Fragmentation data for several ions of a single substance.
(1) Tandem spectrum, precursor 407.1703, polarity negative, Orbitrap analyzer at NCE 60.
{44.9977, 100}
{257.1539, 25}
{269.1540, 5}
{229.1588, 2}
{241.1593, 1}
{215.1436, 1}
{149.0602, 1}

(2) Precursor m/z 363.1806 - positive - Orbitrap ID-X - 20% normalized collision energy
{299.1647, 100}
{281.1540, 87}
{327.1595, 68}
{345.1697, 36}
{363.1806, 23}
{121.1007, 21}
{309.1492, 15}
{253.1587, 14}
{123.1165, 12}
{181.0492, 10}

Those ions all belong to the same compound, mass 362.1721 from 407.1703 as [M+HCOO]-, 362.1733 from 363.1806 as [M+H]+.
Formula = C20H26O6
Fragments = from the [M+HCOO]- precursor, 269.1540 C18H21O2-; 257.1539 C17H21O2-; 44.9977 CHO2-
Smiles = C=C1C(=O)C23CC1CC(O)C2C12COC(O)C1C(C)(C)CCC2OC3=O
Reported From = Isodon sculponeatus, Isodon japonicus, Isodon nervosus, Isodon longitubus and 8 more
